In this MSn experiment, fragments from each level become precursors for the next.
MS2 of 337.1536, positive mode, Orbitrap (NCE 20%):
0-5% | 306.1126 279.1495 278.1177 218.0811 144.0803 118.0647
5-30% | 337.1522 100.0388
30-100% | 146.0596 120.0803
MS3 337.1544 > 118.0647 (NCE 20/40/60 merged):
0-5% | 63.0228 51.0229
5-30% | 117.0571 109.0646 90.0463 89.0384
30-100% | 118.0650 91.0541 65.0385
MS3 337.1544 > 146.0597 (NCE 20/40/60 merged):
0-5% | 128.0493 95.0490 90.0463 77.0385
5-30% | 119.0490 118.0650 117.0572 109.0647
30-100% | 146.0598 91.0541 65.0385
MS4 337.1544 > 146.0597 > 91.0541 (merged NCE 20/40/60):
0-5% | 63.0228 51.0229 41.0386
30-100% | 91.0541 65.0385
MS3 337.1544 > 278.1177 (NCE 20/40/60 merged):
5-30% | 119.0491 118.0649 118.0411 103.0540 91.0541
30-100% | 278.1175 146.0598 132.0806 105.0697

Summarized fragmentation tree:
C20H21N2O3+ -(C12H13NO3)-> C8H8N+
C20H21N2O3+ -(C11H13NO2)-> C9H8NO+ -(C2HNO)-> C7H7+
C20H21N2O3+ -(C2H5NO)-> C18H16NO2+
Ion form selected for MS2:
[M+H]+
What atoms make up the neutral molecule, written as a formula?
C20H20N2O3
Give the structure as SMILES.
CN1C(=O)COC(C(=O)N2Cc3ccccc3C2)C1c1ccccc1
